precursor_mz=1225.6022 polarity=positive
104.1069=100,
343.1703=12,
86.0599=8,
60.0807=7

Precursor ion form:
[M]+
Predicted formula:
C63H85N8O17+
Annotate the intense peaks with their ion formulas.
104.1069 C5H14NO+; 60.0807 C3H10N+
Class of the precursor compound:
Organic acids and derivatives > Carboxylic acids and derivatives
What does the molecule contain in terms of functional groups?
amide; lactam; phenol; alcohol; quaternary ammonium; benzene ring; pyrrolidine
Give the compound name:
Rezafungin
Elucidated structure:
CCCCCOc1ccc(-c2ccc(-c3ccc(C(=O)NC4CC(O)C(OCC[N+](C)(C)C)NC(=O)C5C(O)C(C)CN5C(=O)C(C(C)O)NC(=O)C(C(O)C(O)c5ccc(O)cc5)NC(=O)C5CC(O)CN5C(=O)C(C(C)O)NC4=O)cc3)cc2)cc1
Which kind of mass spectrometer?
Orbitrap ID-X
CE:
stepped or merged NCE 20/45/60
